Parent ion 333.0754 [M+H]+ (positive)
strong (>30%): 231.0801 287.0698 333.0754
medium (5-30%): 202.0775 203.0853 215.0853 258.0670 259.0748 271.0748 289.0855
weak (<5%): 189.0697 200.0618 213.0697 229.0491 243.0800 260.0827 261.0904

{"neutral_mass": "332.0685", "formula": "C20H12O5", "fragments": "289.0855 C19H13O3+; 287.0698 C19H11O3+; 259.0748 C18H11O2+", "rdbe": "15", "smiles": "c1cc2c(cc1O)Oc1cc(O)ccc1C21OC(=O)c2ccccc21", "name": "fluorescein", "instrument": "Orbitrap ID-X, MSn scans merged into one pseudo-MS2", "collision_energy": "NCE 20/40/60 merged"}
